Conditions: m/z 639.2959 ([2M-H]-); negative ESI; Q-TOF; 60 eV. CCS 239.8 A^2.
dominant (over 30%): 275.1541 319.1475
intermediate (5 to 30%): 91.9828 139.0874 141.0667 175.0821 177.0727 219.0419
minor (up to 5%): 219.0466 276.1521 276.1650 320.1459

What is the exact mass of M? 320.1518. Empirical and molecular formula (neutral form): C12H24N4O4S. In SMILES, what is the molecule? CC(C(=O)O)N1CCN(S(=O)(=O)N2CCN(C)CC2)CC1.
